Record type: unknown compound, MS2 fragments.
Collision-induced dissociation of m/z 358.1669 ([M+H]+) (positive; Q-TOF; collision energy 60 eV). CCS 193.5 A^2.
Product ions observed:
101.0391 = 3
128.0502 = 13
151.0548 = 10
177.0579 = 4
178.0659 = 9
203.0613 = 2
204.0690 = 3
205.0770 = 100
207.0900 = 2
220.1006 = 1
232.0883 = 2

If [M+H]+ is correct, the neutral compound is 358.1669 - 1.0073 = 357.1596 Da.
My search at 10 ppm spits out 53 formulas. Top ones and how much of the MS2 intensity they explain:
C18H20FN5O2 -1.3 ppm, 97%
C9H22F2N9O2P -1.7 ppm, 94%
C21H19N5O +1.9 ppm, 99%
C19H24N3O2P -2.8 ppm, 97%
C18H23N5OS -7.6 ppm, 97%
Parsimony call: C21H19N5O (+1.9 ppm, RDBE 15) beats C18H20FN5O2, which covers the fragments equally but needs more heteroatom kinds.
Fragment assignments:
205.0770 C14H9N2+, loss of C7H11N3O
204.0690 C14H8N2+, loss of C7H12N3O
128.0502 C9H6N+, loss of C12H14N4O
Fragment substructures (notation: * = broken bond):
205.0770 *c1cc(-c2cccnc2)nc2ccccc12
204.0690 *c1cc(-c2cccnc2)nc2ccccc12
128.0502 *c1cc(*)c2ccccc2n1
The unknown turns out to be N-[1-(1H-pyrazol-1-yl)propan-2-yl]-2-(pyridin-3-yl)quinoline-4-carboxamide; its formula is C21H19N5O and its SMILES is CC(Cn1cccn1)NC(=O)c1cc(-c2cccnc2)nc2ccccc12.
WARNING: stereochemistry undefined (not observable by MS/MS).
